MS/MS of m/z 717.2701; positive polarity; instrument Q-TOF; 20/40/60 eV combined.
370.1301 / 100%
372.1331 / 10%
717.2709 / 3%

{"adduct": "[2M+Na]+", "formula": "C18H22ClN3O2", "precursor_ion": "C36H44Cl2N6NaO4+"}
